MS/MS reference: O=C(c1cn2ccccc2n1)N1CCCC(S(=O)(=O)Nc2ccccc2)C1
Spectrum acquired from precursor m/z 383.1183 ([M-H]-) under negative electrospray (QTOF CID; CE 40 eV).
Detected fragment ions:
mz,intensity
91.042,47
92.050,100
117.045,2
155.004,22
156.012,4
383.118,12
CCS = 186.2
